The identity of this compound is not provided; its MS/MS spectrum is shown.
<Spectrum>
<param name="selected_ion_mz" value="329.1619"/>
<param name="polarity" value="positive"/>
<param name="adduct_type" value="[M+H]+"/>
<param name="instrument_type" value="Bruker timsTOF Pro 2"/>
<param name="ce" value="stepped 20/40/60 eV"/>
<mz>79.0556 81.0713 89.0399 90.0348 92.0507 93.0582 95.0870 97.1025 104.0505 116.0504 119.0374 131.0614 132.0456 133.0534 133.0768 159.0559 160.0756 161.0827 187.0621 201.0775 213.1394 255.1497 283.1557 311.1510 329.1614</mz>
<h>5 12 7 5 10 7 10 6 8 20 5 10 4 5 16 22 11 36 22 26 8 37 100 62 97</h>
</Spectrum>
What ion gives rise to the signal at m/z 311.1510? C17H19N4O2+. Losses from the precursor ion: H2O (water) to 311.1510; CH2O2 (formic acid (or H2O + CO)) to 283.1557. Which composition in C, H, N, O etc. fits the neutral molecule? C17H20N4O3. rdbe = 10. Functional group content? carboxylic acid, amide, benzene ring. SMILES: O=C(CC1(C(=O)O)CCCCC1)Nc1cccc(-n2ccnn2)c1.
